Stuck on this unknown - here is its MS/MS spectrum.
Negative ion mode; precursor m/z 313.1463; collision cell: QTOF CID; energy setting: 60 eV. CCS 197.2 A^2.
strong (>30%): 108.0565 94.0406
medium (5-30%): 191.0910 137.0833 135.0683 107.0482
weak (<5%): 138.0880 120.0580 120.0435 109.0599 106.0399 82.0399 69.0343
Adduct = [M-H]-
Formula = C17H19FN4O
Smiles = O=C(C1CCC1c1ccc(F)cc1)N1CCC(c2nnc[nH]2)C1
